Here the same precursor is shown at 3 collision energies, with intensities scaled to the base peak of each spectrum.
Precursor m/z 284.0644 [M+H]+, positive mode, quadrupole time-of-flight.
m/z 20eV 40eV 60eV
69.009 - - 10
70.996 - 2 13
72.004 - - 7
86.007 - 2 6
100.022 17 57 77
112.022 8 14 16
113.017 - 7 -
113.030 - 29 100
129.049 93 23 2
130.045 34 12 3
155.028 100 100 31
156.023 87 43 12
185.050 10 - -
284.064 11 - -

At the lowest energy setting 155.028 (C6H7N2OS+) is the base peak; at the highest, 113.030 (C5H7NS+) is.
Assign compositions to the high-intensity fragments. 185.050 C6H9N4OS+; 156.023 C5H6N3OS+; 155.028 C6H7N2OS+; 130.045 C4H8N3S+; 129.049 C5H9N2S+; 113.030 C5H7NS+; 112.022 C5H6NS+; 100.022 C4H6NS+. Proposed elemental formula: C10H13N5OS2. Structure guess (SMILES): CCc1nnc(NC(=O)NCc2cnc(C)s2)s1. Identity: 3-(5-ethyl-1,3,4-thiadiazol-2-yl)-1-[(2-methyl-1,3-thiazol-5-yl)methyl]urea.
